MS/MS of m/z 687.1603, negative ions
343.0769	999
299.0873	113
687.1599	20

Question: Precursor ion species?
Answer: [2M-H]-
Question: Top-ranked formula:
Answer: C14H17FN2O5S
Question: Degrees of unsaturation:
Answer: 7
Question: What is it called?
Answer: 5-({[1-(carbamoylmethyl)cyclopropyl]methyl}sulfamoyl)-2-fluoro-3-methylbenzoic acid
Question: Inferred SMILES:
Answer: Cc1cc(S(=O)(=O)NCC2(CC(N)=O)CC2)cc(C(=O)O)c1F
Question: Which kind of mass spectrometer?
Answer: Bruker timsTOF Pro 2
Question: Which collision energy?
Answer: 20 eV
Question: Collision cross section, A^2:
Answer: 237.6
